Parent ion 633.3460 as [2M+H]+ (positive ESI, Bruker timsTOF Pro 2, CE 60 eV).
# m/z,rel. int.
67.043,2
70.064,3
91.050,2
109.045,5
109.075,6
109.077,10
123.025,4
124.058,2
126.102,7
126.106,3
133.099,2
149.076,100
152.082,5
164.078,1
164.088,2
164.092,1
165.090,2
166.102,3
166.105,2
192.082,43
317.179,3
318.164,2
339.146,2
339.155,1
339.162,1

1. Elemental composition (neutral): C17H21FN4O
2. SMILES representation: Cn1cc(CCNC(=O)N2CCCC2c2ccc(F)cc2)cn1
3. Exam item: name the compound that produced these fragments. 2-(4-fluorophenyl)-N-[2-(1-methyl-1H-pyrazol-4-yl)ethyl]pyrrolidine-1-carboxamide
